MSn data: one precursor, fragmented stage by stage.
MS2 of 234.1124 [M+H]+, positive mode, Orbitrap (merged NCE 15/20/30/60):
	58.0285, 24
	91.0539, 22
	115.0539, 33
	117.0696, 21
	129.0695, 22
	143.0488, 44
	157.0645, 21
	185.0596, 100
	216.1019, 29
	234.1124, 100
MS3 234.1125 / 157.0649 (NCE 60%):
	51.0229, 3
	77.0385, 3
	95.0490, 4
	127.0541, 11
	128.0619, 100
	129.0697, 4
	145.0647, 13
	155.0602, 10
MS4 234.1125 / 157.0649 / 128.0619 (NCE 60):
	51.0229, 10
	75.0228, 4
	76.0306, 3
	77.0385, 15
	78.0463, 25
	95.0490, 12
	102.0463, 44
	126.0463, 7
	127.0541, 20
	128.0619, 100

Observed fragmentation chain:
C13H16NO3+, minus C2H7NO2 gives C11H9O+, minus CHO gives C10H8+
What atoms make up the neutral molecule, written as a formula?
C13H15NO3
Compound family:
Piperidines
Assigned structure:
CN1C(=O)CCC(C(=O)O)C1c1ccccc1
